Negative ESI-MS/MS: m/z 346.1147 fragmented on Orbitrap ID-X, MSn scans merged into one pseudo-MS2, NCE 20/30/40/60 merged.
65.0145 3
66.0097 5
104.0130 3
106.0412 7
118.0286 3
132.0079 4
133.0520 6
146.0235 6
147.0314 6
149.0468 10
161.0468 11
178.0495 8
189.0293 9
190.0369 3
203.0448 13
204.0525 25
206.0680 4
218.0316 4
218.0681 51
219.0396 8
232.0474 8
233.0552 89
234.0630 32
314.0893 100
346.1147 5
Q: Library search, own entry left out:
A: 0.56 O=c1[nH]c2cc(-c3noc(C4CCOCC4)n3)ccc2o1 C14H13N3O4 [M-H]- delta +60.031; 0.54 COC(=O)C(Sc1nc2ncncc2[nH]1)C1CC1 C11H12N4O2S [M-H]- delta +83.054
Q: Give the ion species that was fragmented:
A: [M-H]-
Q: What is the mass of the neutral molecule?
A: 347.1230
Q: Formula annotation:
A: C15H17N5O5
Q: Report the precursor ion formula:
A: C15H16N5O5-
Q: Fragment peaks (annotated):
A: 314.0893 C14H12N5O4-; 234.0630 C9H8N5O3-; 218.0681 C9H8N5O2-; 204.0525 C8H6N5O2-; 203.0448 C8H5N5O2-
Q: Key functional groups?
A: ester; methoxy; furan; imidazole; pyrimidine
Q: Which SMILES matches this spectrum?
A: COC(=O)Cn1c(NCc2ccco2)nc2c1c(=O)n(C)c(=O)n2C
